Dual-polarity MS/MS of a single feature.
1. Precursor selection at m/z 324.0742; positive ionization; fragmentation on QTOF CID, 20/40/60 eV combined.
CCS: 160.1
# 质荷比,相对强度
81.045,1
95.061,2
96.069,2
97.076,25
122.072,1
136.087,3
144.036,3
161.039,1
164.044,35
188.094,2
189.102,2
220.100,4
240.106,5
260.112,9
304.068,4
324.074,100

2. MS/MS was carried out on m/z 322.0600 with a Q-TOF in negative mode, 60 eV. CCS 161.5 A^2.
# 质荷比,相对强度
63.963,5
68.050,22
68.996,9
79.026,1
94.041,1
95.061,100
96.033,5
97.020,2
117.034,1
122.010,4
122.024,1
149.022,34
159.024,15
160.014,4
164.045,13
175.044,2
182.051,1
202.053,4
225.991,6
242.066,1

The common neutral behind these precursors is 323.0669 from 324.0742 as [M+H]+, 323.0673 from 322.0600 as [M-H]-.
{"formula": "C10H12F3N5O2S", "fragments": "from the [M-H]- precursor, 225.991 C5H3F3N3O2S-, 164.045 C5H5F3N3-, 159.024 C5H7N2O2S-, 95.061 C5H7N2-, 68.996 CF3-", "smiles": "Cc1cnn(C)c1S(=O)(=O)Nc1cn(C)nc1C(F)(F)F"}
